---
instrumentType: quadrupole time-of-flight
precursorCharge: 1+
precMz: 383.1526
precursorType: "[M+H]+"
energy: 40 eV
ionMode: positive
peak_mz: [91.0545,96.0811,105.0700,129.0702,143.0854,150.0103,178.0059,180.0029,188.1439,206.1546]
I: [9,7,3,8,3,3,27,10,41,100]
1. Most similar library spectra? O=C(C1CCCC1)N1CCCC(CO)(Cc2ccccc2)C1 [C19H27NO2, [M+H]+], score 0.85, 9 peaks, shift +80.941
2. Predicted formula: C22H23ClN2O2
3. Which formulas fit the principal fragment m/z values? 206.1546 C13H20NO+, 188.1439 C13H18N+, 178.0059 C9H5ClNO+, 129.0702 C10H9+, 91.0545 C7H7+
4. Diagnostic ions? 91.0545 = benzyl/tropylium
5. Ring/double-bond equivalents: 12
6. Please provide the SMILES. O=C(c1[nH]c2ccccc2c1Cl)N1CCCC(CO)(Cc2ccccc2)C1
7. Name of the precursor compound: [3-benzyl-1-(3-chloro-1H-indole-2-carbonyl)piperidin-3-yl]methanol
